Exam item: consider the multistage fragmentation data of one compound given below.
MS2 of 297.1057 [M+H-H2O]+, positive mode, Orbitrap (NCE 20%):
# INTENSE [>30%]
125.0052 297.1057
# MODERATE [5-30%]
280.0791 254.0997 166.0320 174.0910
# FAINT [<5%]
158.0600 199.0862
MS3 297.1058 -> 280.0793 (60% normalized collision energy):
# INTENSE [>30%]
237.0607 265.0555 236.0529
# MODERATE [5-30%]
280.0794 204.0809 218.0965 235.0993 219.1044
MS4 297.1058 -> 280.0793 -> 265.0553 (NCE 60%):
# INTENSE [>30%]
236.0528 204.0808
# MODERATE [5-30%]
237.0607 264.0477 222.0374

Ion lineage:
C17H17N2OS+ -(H3N)-> C17H14NOS+ -(CH3)-> C16H11NOS+
1. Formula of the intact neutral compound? C17H18N2O2S
2. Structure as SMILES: Cc1csc(C(=O)NCC(O)c2cn(C)c3ccccc23)c1
